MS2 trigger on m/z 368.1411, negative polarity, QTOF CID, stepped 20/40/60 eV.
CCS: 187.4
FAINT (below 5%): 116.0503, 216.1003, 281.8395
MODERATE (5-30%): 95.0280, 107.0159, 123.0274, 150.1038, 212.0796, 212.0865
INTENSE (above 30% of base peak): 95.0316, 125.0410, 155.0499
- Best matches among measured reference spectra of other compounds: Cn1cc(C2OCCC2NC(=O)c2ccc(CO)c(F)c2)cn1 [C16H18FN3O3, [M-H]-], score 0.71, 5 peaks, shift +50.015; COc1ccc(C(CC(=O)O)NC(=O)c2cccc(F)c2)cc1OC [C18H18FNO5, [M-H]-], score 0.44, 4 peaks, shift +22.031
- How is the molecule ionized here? [M-H]-
- What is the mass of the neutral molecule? 369.1489
- Formulas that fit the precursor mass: C16H19N9S (-0.1 ppm), C17H25Cl2N5 (-0.9 ppm), C20H20FN3O3 (-1.3 ppm); 76 CHNOPSFCl formulas within 10 ppm
- Write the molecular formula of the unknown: C20H20FN3O3
- Compute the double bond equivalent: 12
- Known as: 6-fluoro-2,3-dimethoxy-N-{1-[2-(1H-pyrazol-1-yl)phenyl]ethyl}benzamide
- Identify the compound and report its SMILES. COc1ccc(F)c(C(=O)NC(C)c2ccccc2-n2cccn2)c1OC
